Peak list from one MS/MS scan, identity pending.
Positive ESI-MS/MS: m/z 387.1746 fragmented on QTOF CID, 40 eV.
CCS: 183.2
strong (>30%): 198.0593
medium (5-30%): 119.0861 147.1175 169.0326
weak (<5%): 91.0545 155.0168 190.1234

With [M+H]+ as the ion type, we get M = 387.1746 - 1.0073 = 386.1673.
formula_candidates=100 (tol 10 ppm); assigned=C21H26N2O3S; error=+2.4 ppm; rdbe=10
Fragment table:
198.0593 C9H12NO2S+, loss of C12H15NO
190.1234 C12H16NO+, loss of C9H11NO2S
169.0326 C8H9O2S+, loss of C13H18N2O
155.0168 C7H7O2S+, loss of C14H20N2O
147.1175 C11H15+, loss of C10H12N2O3S
119.0861 C9H11+, loss of C12H16N2O3S
91.0545 C7H7+, loss of C14H20N2O3S; benzyl/tropylium
Fragment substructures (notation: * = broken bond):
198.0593 *N1CCS(=O)(=O)c2ccccc2C1
190.1234 *C(=O)NC(C)Cc1ccc(C)cc1C
147.1175 *C(C)Cc1ccc(C)cc1C
119.0861 *Cc1ccc(C)cc1C
Note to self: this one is Cc1ccc(CC(C)NC(=O)N2CCS(=O)(=O)c3ccccc3C2)c(C)c1, C21H26N2O3S.
